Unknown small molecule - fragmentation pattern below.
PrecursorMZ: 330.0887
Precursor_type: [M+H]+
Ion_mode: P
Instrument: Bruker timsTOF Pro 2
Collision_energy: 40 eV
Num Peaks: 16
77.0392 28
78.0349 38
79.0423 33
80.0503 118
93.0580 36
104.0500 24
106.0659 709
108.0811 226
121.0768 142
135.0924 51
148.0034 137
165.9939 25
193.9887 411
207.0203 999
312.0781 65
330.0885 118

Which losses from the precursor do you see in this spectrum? H2O (water) to 312.0781
Candidate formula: C14H14F3N3OS
Connectivity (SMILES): Cc1nc(C(F)(F)F)sc1C(=O)N(C)C(C)c1cccnc1
